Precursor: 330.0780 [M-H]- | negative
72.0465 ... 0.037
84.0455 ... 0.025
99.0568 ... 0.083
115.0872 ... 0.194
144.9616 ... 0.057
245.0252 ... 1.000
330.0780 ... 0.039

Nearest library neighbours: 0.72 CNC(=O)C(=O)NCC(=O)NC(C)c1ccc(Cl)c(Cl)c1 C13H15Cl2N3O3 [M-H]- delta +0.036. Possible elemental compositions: C14H19Cl2N3O2 (-0.5 ppm), C17H14FNO5 (-1.0 ppm), C14H14N5O3P (+5.6 ppm), C20H14ClN3 (-7.1 ppm), C10H14ClF4N5O (+9.0 ppm); 72 CHNOPSFCl formulas within 10 ppm. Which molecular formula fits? C14H19Cl2N3O2. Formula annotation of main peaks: 245.0252 C10H11Cl2N2O-; 144.9616 C6H3Cl2-; 115.0872 C5H11N2O-; 99.0568 C4H7N2O-; 72.0465 C3H6NO-. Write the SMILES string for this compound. CNC(=O)CCN(C)C(=O)NC(C)c1ccc(Cl)cc1Cl. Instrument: Bruker timsTOF Pro 2. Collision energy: 20 eV. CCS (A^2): 177.3.
